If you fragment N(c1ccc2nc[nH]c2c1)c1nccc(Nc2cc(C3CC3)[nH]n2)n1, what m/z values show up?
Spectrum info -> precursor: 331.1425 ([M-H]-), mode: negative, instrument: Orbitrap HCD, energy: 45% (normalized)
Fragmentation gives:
65.014	4	C3HN2-
67.030	4	C3H3N2-
142.041	3
146.072	5
147.068	9
156.044	5	C8H4N4-
157.052	100	C8H5N4-
208.062	6	C11H6N5-
263.105	22
331.145	3
